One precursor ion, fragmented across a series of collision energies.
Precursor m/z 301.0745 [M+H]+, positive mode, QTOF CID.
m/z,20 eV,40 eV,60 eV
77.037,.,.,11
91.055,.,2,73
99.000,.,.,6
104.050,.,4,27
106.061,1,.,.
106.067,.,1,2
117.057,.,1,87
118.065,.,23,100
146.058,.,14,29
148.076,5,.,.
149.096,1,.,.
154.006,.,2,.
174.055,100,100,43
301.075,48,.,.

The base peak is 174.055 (C10H8NO2+) when the collision energy is low and 118.065 (C8H8N+) when it is high.
- State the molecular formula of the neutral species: C16H13ClN2O2
- SMILES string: C1Cc2cc(C(=O)Nc3ccc(Cl)cc3)ccc2NC1=O
